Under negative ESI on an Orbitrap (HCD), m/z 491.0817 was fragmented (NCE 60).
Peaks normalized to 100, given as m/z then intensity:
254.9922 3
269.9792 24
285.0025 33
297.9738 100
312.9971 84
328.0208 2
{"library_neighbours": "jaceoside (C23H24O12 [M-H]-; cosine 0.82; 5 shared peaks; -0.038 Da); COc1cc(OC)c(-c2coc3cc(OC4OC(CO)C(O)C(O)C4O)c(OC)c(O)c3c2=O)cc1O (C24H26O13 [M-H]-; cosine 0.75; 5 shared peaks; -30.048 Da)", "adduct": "[M-H]-", "candidate_formulas": "C19H15ClF6N6O (-2.1 ppm), C17H24Cl2F2N2O8 (+2.4 ppm), C22H20O13 (-2.9 ppm), C25H23Cl2FO5 (-3.4 ppm); 270 CHNOPSFCl formulas within 5 ppm", "formula": "C22H20O13", "fragments": "312.9971 C15H5O8-, 285.0025 C14H5O7-", "class": "Hydrolyzable tannins", "np_class": "Shikimates and Phenylpropanoids > Coumarins", "smiles": "O1C(CO)C(O)C(O)C(O)C1Oc1cc2c(=O)oc3c(OC)c(O)cc4c(=O)oc(c1OC)c2c34", "name": "3,3'-Di-O-Methylellagic Acid 4'-Glucoside", "reported_from": "Tamarix senegalensis, Tamarix nilotica, Tamarix aphylla"}
